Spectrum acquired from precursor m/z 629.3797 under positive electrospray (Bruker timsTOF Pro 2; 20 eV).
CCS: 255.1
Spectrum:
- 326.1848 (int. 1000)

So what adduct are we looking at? [2M+Na]+. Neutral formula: C17H25N3O2.
